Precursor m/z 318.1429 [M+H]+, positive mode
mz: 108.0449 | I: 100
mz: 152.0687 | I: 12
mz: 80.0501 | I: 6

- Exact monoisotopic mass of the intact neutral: 317.1351
- Neutral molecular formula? C14H18F3N3O2
- Elemental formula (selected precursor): C14H19F3N3O2+
- What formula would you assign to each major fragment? 152.0687 C6H9F3N+, 108.0449 C6H6NO+
- Structure, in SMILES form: CC(=O)N1CC(NC(=O)c2[nH]ccc2C)CCC1C(F)(F)F
- Annotated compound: N-[1-acetyl-6-(trifluoromethyl)piperidin-3-yl]-3-methyl-1H-pyrrole-2-carboxamide
- Which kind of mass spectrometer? Bruker timsTOF Pro 2
- Energy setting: 40 eV
- Collision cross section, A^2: 165.0
